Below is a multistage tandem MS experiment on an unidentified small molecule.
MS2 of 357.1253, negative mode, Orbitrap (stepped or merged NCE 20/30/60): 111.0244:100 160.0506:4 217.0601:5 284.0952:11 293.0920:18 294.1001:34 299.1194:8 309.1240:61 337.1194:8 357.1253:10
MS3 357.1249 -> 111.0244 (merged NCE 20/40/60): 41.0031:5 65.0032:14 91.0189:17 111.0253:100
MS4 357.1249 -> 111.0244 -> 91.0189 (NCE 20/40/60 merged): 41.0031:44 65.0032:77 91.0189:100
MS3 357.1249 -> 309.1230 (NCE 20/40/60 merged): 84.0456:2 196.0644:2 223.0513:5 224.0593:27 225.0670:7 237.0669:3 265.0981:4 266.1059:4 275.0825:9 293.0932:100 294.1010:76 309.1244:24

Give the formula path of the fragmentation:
C19H18FN2O4- -(CHFO)-> C18H17N2O3-
Adduct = [M-H]-
Formula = C19H19FN2O4
Smiles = COc1ccc(NC(=O)COc2ccccc2F)cc1N1CCCC1=O
